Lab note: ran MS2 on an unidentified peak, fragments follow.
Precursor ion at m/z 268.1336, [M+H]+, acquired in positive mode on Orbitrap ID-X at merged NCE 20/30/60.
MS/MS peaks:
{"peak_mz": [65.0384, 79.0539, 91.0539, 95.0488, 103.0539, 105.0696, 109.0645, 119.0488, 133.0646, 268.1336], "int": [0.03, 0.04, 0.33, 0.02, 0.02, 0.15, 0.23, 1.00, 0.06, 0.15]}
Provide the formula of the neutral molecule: C17H17NO2. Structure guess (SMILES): c1cccc2c1CC(NC(=O)c1cccc(C)c1)CO2.
